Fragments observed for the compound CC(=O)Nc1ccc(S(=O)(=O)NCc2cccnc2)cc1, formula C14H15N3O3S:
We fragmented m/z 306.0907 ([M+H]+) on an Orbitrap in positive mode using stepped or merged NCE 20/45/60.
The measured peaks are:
65.0383 (3)
79.0413 (30) C5H5N+
80.0491 (7) C5H6N+
92.0492 (12) C6H6N+
93.0570 (4) C6H7N+
107.0601 (52) C6H7N2+
108.0442 (5)
108.0679 (16) C6H8N2+
156.0112 (8) C6H6NO2S+
264.0804 (34) C12H14N3O2S+
288.0804 (14) C14H14N3O2S+
306.0907 (100) C14H16N3O3S+
